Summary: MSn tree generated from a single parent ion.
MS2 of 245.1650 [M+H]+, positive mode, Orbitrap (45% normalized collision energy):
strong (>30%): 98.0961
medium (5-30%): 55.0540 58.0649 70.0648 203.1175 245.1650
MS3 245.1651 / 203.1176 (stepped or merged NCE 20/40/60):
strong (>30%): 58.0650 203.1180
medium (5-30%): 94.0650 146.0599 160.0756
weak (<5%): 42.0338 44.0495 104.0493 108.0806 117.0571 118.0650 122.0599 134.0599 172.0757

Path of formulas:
C15H21N2O+, minus C3H6 gives C12H15N2O+
{"formula": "C15H20N2O", "class": "Lupin alkaloids", "smiles": "C=CCCN1CC2CC(C1)c1cccc(=O)n1C2", "name": "Rhombifoline"}
